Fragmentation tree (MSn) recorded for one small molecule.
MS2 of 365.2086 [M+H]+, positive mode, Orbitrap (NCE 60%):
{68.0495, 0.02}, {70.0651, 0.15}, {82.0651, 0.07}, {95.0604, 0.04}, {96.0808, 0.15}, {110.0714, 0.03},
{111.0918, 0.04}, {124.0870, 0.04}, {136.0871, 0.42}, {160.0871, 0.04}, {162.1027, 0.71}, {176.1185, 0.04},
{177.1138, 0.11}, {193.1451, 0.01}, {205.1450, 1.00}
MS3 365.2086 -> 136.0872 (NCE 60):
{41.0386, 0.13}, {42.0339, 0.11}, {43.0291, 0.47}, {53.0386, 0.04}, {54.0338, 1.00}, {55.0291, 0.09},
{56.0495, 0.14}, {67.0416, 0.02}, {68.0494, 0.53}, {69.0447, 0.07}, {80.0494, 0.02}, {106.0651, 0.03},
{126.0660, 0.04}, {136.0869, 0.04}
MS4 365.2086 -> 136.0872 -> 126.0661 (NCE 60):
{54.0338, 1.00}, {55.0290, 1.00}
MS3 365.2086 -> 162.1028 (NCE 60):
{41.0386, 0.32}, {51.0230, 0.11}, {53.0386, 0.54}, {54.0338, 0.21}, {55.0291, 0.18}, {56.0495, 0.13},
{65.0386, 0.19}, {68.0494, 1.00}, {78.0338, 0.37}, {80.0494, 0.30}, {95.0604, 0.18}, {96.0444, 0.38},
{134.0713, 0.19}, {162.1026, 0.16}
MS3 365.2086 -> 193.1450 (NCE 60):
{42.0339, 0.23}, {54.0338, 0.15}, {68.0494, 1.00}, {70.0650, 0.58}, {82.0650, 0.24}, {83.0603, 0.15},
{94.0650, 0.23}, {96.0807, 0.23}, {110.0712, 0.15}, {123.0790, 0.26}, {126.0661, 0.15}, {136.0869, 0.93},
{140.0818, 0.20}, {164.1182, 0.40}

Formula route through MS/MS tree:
C20H25N6O+ -(C13H15N3O)-> C7H10N3+
C20H25N6O+ -(C11H13N3O)-> C9H12N3+
C20H25N6O+ -(C10H8N2O)-> C10H17N4+
Candidate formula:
C20H24N6O
Structural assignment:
c1ccc(-c2noc(CCN3CCCC(c4n[nH]c(C5CC5)n4)C3)n2)cc1
